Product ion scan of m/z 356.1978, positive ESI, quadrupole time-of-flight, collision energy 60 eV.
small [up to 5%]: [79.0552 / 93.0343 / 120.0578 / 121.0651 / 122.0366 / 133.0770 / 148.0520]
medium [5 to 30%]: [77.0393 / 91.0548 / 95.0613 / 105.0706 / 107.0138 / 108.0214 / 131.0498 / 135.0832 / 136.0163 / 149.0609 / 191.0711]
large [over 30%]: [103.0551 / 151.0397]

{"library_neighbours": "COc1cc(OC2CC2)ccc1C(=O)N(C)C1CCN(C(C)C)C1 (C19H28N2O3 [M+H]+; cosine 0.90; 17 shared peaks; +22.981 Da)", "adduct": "[M+H]+", "neutral_mass": "355.1896", "formula": "C20H25N3O3", "fragments": "151.0397 C8H7O3+, 103.0551 C8H7+, 95.0613 C5H7N2+", "smiles": "COc1cc(OC2CC2)ccc1C(=O)N1CCC(Cc2cnn(C)c2)C1", "name": "4-{[1-(4-cyclopropoxy-2-methoxybenzoyl)pyrrolidin-3-yl]methyl}-1-methyl-1H-pyrazole"}
